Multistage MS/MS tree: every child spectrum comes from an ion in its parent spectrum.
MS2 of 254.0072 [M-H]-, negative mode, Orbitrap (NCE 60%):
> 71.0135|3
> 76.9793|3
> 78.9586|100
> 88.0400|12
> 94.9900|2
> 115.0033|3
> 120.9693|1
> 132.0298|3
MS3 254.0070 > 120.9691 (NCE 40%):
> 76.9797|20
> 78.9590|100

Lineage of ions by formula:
C6H9NO8P- -(C4H7NO4)-> C2H2O4P-
Which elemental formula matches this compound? C6H10NO8P. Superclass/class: Carboxylic acids and derivatives / Amino acids, peptides, and analogues. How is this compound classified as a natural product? Amino acids and Peptides / Small peptides / Dipeptides. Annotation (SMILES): O=C(O)CC(NC(=O)CP(=O)(O)O)C(=O)O. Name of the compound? Sparfosic acid. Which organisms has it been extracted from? Arabidopsis thaliana.
